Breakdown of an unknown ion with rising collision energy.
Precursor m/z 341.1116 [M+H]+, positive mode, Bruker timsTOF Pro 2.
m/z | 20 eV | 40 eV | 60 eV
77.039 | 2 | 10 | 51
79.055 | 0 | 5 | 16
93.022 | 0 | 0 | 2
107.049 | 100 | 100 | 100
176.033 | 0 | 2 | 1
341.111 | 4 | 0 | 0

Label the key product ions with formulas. 107.049 C7H7O+, 79.055 C6H7+, 77.039 C6H5+. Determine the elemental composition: C16H15F3N2O3. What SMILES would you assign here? c1ccc(C(=O)N(C)Cc2cccc(O)c2)nc1OCC(F)(F)F.
